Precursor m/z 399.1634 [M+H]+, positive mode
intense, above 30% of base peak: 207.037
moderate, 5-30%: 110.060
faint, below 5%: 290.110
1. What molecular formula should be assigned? C21H20F2N4O2
2. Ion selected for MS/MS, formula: C21H21F2N4O2+
3. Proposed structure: Cc1ccc(OC2CCN(C(=O)c3c[nH]nc3-c3c(F)cccc3F)CC2)nc1
4. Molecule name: 2-({1-[3-(2,6-difluorophenyl)-1H-pyrazole-4-carbonyl]piperidin-4-yl}oxy)-5-methylpyridine
5. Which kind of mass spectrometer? Bruker timsTOF Pro 2
6. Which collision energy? 40 eV
7. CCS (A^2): 186.2
